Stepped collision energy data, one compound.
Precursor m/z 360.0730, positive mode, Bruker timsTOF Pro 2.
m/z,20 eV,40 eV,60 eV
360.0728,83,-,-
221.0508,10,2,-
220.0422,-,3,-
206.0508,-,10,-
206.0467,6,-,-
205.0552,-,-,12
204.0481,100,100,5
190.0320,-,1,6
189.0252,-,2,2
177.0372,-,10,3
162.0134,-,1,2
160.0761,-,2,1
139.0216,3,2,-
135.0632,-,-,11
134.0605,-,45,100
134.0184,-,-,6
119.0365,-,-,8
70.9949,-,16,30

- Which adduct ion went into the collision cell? [M+H]+
- What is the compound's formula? C18H17NO3S2
- Molecular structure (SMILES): COc1ccc(-c2nc(CS(=O)(=O)c3ccc(C)cc3)cs2)cc1
- Name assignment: 2-(4-methoxyphenyl)-4-[(4-methylbenzenesulfonyl)methyl]-1,3-thiazole
